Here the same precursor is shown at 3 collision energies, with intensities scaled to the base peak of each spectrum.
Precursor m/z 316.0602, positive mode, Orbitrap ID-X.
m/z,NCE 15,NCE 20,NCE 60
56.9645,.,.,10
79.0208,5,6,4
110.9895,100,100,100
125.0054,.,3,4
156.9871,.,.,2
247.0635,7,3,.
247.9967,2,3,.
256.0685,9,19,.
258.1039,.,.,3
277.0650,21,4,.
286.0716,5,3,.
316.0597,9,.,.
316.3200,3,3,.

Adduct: [M+H]+
Fragments: 110.9895 C5H3OS+
Formula: C14H12F3NO2S
Smiles: c1c(C(F)(F)F)ccc(OCC)c1NC(=O)c1cccs1
